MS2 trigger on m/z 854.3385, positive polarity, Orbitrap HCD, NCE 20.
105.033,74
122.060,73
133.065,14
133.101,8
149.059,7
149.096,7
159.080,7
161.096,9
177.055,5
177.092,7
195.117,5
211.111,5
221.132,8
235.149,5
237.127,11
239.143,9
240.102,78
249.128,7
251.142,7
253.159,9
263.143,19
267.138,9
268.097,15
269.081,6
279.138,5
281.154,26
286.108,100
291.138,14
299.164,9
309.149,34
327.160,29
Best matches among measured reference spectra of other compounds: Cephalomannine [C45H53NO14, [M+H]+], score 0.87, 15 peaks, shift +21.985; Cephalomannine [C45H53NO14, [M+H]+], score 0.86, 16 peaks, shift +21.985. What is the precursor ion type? [M+H]+. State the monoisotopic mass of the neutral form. 853.3310. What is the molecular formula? C47H51NO14. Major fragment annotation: 286.108 C16H16NO4+; 240.102 C15H14NO2+; 105.033 C7H5O+. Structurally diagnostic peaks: 105.033 = benzoyl. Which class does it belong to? Prenol lipids / Diterpenoids. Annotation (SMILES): CC(=O)OC1C(=O)C2(C)C(O)CC3OCC3(OC(C)=O)C2C(OC(=O)c2ccccc2)C2(O)CC(OC(=O)C(O)C(NC(=O)c3ccccc3)c3ccccc3)C(C)=C1C2(C)C.
